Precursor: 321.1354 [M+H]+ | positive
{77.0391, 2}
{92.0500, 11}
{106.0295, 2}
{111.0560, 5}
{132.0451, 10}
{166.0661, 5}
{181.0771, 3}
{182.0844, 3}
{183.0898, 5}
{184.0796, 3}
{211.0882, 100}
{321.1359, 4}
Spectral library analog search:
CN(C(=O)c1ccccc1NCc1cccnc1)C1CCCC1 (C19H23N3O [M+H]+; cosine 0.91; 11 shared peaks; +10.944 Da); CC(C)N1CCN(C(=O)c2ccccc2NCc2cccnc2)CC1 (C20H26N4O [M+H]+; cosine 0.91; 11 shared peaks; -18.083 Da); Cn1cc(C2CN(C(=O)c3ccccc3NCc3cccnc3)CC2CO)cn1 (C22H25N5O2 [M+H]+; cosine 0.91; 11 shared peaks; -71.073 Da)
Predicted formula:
C18H16N4O2
What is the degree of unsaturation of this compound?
13
Functional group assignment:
amide; aniline nitrogen; benzene ring; pyridine
Identify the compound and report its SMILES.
N(Cc1cccnc1)c1ccccc1C(=O)Nc1ncccc1O
Instrument:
Bruker timsTOF Pro 2
CE:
stepped 20/40/60 eV
Collision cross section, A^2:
169.2
